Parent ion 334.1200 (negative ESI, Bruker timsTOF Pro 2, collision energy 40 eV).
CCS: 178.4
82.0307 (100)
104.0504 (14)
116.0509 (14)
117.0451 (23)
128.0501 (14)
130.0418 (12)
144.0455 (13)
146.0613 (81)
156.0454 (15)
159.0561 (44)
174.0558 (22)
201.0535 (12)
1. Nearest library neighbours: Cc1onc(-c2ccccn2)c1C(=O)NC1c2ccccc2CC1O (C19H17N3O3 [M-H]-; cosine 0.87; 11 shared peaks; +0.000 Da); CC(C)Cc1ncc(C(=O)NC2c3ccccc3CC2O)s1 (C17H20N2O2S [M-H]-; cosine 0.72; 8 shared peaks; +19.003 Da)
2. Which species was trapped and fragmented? [M-H]-
3. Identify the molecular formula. C19H17N3O3
4. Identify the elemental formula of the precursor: C19H16N3O3-
5. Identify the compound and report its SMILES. Cc1onc(-c2cccnc2)c1C(=O)NC1c2ccccc2CC1O
6. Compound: N-[(1S,2R)-2-hydroxy-2,3-dihydro-1H-inden-1-yl]-5-methyl-3-(pyridin-3-yl)-1,2-oxazole-4-carboxamide
